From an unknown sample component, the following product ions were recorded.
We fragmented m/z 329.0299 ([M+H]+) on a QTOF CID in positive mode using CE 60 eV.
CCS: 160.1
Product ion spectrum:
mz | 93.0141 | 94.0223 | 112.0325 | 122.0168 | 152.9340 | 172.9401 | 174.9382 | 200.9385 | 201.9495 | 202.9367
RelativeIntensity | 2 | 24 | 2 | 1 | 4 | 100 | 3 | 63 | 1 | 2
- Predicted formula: C13H14BrFN2O2
- Annotated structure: CC1CN(C(=O)c2ccc(F)cc2Br)CC1C(N)=O
